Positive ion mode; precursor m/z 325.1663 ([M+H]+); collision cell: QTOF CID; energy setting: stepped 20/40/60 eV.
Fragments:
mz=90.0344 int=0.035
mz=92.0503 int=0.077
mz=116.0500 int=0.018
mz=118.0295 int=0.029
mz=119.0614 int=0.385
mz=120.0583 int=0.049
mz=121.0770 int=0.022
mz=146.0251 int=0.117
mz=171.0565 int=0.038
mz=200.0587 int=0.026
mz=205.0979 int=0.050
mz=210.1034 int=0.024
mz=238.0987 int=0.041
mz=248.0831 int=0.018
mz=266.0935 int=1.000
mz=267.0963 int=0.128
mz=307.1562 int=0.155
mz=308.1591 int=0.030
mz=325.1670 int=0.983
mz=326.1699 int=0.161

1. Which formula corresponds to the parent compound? C18H20N4O2
2. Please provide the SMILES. CCN(C)C(=O)c1cccc(NC(=O)c2ccnc(C3CC3)n2)c1
